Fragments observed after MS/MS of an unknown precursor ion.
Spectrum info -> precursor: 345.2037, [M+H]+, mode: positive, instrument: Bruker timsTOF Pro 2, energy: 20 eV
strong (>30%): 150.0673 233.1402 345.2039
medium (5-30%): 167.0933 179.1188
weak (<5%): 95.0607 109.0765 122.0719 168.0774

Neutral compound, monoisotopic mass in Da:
344.1961
MolecularFormula:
C17H24N6O2
Structure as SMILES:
CC(C)c1nc(C2(NC(=O)c3cnc(N(C)C)cn3)CCCC2)no1
